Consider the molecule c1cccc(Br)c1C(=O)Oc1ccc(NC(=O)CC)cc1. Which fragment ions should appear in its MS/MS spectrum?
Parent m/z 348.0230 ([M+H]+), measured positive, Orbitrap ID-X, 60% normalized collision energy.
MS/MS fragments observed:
94.0403 16
172.9581 6
182.9424 100
